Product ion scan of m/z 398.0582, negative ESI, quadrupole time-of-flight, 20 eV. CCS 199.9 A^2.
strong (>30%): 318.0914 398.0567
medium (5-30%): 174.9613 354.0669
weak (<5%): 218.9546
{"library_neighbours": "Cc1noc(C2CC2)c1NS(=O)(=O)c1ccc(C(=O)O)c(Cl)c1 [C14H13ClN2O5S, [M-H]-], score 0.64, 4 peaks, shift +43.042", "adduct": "[M-H]-", "candidate_formulas": "C16H18ClN3O5S (-0.2 ppm), C17H19ClNO6P (+4.1 ppm), C25H9F4N (-4.1 ppm), C23H8F3N3O (+8.8 ppm); 205 CHNOPSFCl formulas within 10 ppm", "formula": "C16H18ClN3O5S", "fragments": "354.0669 C15H17ClN3O3S-; 318.0914 C15H16N3O3S-; 174.9613 C6H4ClO2S-", "neutral_losses": "CO2 (carbon dioxide) to 354.0669", "smiles": "Cc1c(NS(=O)(=O)c2ccc(C(=O)O)c(Cl)c2)cnn1C1CCOCC1", "name": "2-chloro-4-{[5-methyl-1-(oxan-4-yl)-1H-pyrazol-4-yl]sulfamoyl}benzoic acid"}
